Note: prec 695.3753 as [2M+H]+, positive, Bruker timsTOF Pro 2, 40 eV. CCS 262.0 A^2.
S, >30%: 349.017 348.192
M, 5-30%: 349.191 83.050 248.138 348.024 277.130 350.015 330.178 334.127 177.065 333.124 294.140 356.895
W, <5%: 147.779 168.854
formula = C18H25N3O4
smiles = CCC1CN(C(=O)c2cnc(OCC3CC3)cn2)CC2(CCOC2)O1
